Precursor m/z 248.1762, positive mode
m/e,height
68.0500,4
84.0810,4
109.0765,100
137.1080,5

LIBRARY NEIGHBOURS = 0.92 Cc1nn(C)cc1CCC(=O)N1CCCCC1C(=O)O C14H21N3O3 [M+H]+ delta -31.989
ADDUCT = [M+H-CH3OH]+
NEUTRAL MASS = 279.1947
CANDIDATE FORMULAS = C15H25N3O2 (+1.7 ppm), C13H30NO3P (-4.3 ppm), C14H30ClNO2 (-4.9 ppm); 7 CHNOPSFCl formulas within 10 ppm
FORMULA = C15H25N3O2
SMILES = COC1(CNC(=O)C(C)Cc2c(C)n[nH]c2C)CCC1
INSTRUMENT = Bruker timsTOF Pro 2
COLLISION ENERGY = 40 eV
CCS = 157.3
